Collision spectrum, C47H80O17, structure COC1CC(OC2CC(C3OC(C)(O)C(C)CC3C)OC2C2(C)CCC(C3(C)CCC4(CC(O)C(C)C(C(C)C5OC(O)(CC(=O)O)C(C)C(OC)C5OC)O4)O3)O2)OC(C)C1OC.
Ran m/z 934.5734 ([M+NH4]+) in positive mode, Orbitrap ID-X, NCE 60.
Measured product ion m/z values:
59.0488 100
109.1007 71
109.0644 61
67.0538 40
149.0956 37
95.0487 35
123.0800 35
161.0956 32
